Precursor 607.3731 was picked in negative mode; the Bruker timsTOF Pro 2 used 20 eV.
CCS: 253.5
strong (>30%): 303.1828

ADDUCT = [2M-H]-
NEUTRAL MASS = 304.1899
FORMULA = C16H24N4O2
PRECURSOR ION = C32H47N8O4-
FRAGMENTS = 303.1828 C16H23N4O2-
